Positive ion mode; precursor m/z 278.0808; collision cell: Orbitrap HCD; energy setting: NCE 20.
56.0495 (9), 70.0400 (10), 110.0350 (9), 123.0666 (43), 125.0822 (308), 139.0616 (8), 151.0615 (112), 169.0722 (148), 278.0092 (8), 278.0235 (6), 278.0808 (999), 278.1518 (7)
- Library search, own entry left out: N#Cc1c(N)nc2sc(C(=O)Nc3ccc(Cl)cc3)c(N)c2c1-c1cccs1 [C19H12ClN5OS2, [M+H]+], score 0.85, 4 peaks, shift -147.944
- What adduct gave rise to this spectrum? [M+H]+
- Top-ranked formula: C12H12ClN5O
- What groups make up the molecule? urea; benzene ring; aryl chloride
- Structure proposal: O=C(Nc1ccccc1Cl)N1CCn2cnnc2C1
